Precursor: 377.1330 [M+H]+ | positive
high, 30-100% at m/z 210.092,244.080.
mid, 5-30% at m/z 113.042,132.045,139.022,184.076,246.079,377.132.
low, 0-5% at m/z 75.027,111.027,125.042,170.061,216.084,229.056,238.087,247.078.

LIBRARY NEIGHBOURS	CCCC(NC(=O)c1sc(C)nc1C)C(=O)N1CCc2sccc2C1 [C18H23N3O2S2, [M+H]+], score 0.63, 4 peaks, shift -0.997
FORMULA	C22H20N2O2S
FRAGMENTS	246.079 C16H10N2O+, 244.080 C14H14NOS+, 210.092 C14H12NO+, 139.022 C7H7OS+, 132.045 C8H6NO+, 113.042 C6H9S+
SMILES	Cc1cc(C(=O)Nc2ccccc2COc2ccc(CC#N)cc2)sc1C
NAME	N-(2-{[4-(cyanomethyl)phenoxy]methyl}phenyl)-4,5-dimethylthiophene-2-carboxamide
INSTRUMENT	Bruker timsTOF Pro 2
COLLISION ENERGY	20 eV
CCS	187.5
